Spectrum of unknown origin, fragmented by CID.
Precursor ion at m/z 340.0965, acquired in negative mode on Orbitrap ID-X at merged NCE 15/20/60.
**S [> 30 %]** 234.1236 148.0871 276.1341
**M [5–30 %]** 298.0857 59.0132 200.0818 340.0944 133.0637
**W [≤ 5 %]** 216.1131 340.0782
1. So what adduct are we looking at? [M-H]-
2. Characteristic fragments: 59.0132 = acetate or sugar cross-ring ion
3. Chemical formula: C14H19N3O5S
4. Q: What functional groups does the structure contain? ester; amide; aniline nitrogen; sulfonamide; benzene ring
5. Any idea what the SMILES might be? CC(=O)OC(C)(C)C(=O)Nc1ccc2c(c1)N(C)S(=O)(=O)N2C
